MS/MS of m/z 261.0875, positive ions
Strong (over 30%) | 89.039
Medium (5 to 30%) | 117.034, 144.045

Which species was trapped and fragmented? [M+H]+. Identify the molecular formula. C13H12N2O4. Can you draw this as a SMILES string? O=C(O)CCNC(=O)c1cc2ccccc2c(=O)[nH]1. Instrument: Bruker timsTOF Pro 2. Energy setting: 60 eV. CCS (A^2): 158.1.
